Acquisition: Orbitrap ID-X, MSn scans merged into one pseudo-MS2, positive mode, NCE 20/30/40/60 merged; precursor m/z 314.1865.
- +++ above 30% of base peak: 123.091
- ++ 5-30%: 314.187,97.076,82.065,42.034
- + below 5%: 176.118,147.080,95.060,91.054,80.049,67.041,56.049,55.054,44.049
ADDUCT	[M+H]+
FORMULA	C18H23N3O2
PRECURSOR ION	C18H24N3O2+
FRAGMENTS	147.080 C10H11O+; 123.091 C7H11N2+; 97.076 C5H9N2+; 82.065 C5H8N+; 42.034 C2H4N+
SMILES	COc1ccc2c(c1)C(C(=O)NC(C)c1cn(C)nc1C)CC2
